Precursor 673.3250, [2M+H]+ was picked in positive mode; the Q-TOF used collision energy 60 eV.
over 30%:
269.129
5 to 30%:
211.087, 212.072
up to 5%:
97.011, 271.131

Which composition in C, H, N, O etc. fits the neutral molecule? C19H20N4O2. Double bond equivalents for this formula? 12. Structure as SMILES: Cc1cccc(-c2ccc(C(=O)NC(C)Cn3ccnc3)c(=O)[nH]2)c1.
